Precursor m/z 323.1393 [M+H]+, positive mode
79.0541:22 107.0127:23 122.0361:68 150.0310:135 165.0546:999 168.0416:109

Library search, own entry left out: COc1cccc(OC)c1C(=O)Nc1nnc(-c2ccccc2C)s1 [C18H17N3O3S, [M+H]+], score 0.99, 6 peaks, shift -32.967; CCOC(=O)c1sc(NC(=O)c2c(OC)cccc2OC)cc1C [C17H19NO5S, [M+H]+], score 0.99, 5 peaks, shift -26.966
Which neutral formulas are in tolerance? C19H18N2O3 (+0.9 ppm), C13H24Cl2N4O (-2.2 ppm), C7H18F4N8S (+2.8 ppm), C13H19N6O2P (+4.1 ppm); 26 CHNOPSFCl formulas within 5 ppm
Identify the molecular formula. C19H18N2O3
Which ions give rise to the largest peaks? 165.0546 C9H9O3+; 150.0310 C8H6O3+; 122.0361 C7H6O2+
Structure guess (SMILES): COc1cccc(OC)c1C(=O)Nc1ccccc1-n1cccc1
MS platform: Orbitrap ID-X
Which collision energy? merged NCE 15/20/60
